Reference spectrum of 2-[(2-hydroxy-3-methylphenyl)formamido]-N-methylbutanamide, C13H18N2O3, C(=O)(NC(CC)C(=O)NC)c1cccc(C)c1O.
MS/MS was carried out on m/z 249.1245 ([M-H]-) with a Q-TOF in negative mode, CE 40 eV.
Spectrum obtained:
91.0544 (2, C7H7-), 98.0609 (4, C5H8NO-), 102.0559 (36), 106.0420 (23, C7H6O-), 107.0503 (100, C7H7O-), 112.0296 (4, C4H4N2O2-), 115.0879 (33, C5H11N2O-), 116.0508 (14, C8H6N-), 132.0452 (44, C8H6NO-), 135.0456 (3, C8H7O2-), 144.0458 (6, C9H6NO-), 145.0539 (43, C9H7NO-), 150.0563 (10, C8H8NO2-), 164.0707 (14, C9H10NO2-), 201.0653 (5, C11H9N2O2-), 202.0729 (3, C11H10N2O2-)
CCS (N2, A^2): 159.8
